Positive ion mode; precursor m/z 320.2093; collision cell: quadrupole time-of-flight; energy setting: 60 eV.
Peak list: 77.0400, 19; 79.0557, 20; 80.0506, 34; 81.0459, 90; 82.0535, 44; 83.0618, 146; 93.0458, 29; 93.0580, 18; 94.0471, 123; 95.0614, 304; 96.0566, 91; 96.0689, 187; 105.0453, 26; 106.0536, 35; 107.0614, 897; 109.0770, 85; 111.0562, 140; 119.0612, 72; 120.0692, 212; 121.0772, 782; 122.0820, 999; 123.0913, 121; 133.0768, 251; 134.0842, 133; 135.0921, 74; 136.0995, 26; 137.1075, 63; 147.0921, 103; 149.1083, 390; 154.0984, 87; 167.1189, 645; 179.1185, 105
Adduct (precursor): [M+H]+. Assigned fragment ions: 167.1189 C9H15N2O+, 149.1083 C9H13N2+, 121.0772 C7H9N2+, 107.0614 C6H7N2+, 95.0614 C5H7N2+. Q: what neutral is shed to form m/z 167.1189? C7H11N3O. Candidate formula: C16H25N5O2. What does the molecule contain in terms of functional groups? methoxy, imidazole, pyrazole. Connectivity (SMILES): COCCn1ccc(NCC2CCCOC2c2nccn2C)n1. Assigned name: 1-(2-methoxyethyl)-N-{[(2R,3S)-2-(1-methyl-1H-imidazol-2-yl)oxan-3-yl]methyl}-1H-pyrazol-3-amine.
